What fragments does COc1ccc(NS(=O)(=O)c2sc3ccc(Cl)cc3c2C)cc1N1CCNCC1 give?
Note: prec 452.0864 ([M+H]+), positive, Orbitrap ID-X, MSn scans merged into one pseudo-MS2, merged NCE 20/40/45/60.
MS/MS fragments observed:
80.049[25];149.071[99] (C8H9N2O+);150.079[35];163.087[25] (C9H11N2O+);165.102[22] (C9H13N2O+);192.113[100] (C10H14N3O+);207.137[27];452.087[23] (C20H23ClN3O3S2+)
